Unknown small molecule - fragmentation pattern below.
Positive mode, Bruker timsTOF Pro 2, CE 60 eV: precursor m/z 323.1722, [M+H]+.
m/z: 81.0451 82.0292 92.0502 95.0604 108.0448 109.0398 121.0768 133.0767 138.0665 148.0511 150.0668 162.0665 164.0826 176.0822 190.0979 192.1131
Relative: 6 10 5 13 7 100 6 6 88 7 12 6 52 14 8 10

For [M+H]+ the neutral molecule weighs 323.1722 - 1.0073 = 322.1649.
Note: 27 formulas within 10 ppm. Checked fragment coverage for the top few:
C15H22N4O4 +2.5 ppm, 100%
C13H19FN8O -5.2 ppm, 100%
C9H23N8O3P +5.7 ppm, 72%
C15H22F4N2O -5.9 ppm, 98%
C15H23ClN6 -7.3 ppm, 97%
NOTE: C15H22N4O4 and C13H19FN8O tie on coverage -> reporting C15H22N4O4 (+2.5 ppm, RDBE 7)
With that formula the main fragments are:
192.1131 C10H14N3O+, loss of C5H9NO3
176.0822 C9H10N3O+, loss of C6H13NO3
164.0826 C8H10N3O+, loss of C7H13NO3
150.0668 C7H8N3O+, loss of C8H15NO3
138.0665 C6H8N3O+, loss of C9H15NO3
109.0398 C5H5N2O+, loss of C10H18N2O3
82.0292 C4H4NO+, loss of C11H19N3O3
Which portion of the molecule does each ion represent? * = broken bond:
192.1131 *C1CCN(c2nccc(OC)n2)CC1
176.0822 *Oc1ccnc(N2CCC(*)CC2)n1
109.0398 *c1nccc(OC)n1
The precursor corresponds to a C15H22N4O4 species with structure COc1ccnc(N2CCC(C(=O)N(C)CCC(=O)O)CC2)n1.
